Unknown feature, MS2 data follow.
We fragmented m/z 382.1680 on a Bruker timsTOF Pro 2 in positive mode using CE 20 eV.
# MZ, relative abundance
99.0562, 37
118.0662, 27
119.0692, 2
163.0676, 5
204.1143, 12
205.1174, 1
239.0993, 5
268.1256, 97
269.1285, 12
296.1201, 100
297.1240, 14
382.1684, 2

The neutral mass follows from [M+H]+ as 382.1680 - 1.0073 = 381.1607 Da.
Within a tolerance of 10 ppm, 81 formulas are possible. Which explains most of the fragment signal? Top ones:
C21H24N3O2P +0.3 ppm, 95%
C11H22F2N9O2P +1.3 ppm, 100%
C20H20FN5O2 +1.6 ppm, 100%
C13H28N5O4PS +2.0 ppm, 100%
C23H19N5O +4.6 ppm, 96%
Fragment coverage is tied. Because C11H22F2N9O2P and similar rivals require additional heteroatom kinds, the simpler C20H20FN5O2 is chosen (+1.6 ppm; RDBE 13).
Product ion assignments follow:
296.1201 C17H15FN3O+, loss of C3H6N2O
268.1256 C16H15FN3+, loss of C4H6N2O2
163.0676 C9H8FN2+, loss of C11H13N3O2
99.0562 C4H7N2O+, loss of C16H14FN3O
Candidate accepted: Cc1cc(-c2noc(CNc3ccccc3CN3CCNC3=O)n2)ccc1F, C20H20FN5O2.
